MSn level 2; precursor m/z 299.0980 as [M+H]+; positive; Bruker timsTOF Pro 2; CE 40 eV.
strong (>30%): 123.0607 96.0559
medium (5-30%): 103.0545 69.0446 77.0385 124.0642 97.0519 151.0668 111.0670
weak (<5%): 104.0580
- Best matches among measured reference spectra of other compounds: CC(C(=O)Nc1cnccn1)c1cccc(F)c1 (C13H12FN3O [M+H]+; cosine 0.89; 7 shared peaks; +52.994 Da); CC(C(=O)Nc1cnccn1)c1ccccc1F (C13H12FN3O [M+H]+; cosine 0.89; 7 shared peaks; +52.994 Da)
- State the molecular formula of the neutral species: C12H15FN4O2S
- Label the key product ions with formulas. 123.0607 C8H8F+; 111.0670 C4H7N4+; 103.0545 C8H7+; 96.0559 C4H6N3+; 77.0385 C6H5+
- Structural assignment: Cc1cc(S(=O)(=O)NCc2ncn(C)n2)cc(C)c1F
